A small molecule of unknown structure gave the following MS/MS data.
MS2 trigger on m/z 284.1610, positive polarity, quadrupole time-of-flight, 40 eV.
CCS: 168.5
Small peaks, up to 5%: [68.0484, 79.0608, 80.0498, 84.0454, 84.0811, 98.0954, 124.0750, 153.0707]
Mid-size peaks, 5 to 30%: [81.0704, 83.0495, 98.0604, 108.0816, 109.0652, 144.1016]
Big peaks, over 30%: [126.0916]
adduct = [M+H]+
formula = C13H21N3O4
smiles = NC(=O)C1CC(NC(=O)N2CCCC(CC(=O)O)C2)C1
